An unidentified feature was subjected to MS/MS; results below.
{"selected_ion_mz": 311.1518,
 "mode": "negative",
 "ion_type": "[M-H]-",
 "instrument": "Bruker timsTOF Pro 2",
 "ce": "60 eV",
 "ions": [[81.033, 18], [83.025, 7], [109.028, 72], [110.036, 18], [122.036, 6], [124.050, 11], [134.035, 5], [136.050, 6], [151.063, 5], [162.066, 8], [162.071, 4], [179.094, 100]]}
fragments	179.094 C8H11N4O-, 162.066 C8H8N3O-, 124.050 C5H6N3O-, 110.036 C4H4N3O-, 81.033 C5H5O-
formula	C17H20N4O2
smiles	Cc1ccc(CC(=O)NC2CCN(c3ncc[nH]c3=O)C2)cc1
name	2-(4-methylphenyl)-N-[1-(3-oxo-3,4-dihydropyrazin-2-yl)pyrrolidin-3-yl]acetamide
